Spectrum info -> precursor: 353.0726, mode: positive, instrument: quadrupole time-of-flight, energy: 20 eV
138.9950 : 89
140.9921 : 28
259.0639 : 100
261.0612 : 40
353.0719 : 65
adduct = [M+H]+
neutral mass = 352.0648
candidate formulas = C15H14F5O2P (+0.5 ppm), C16H17ClN2O3S (+1.4 ppm), C8H15F3N4O6S (-3.2 ppm), C14H13F5N2OS (-4.4 ppm); 138 CHNOPSFCl formulas within 10 ppm
formula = C16H17ClN2O3S
smiles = O=S(=O)(CC)Nc1ccc(NC(=O)c2ccc(Cl)cc2)cc1C
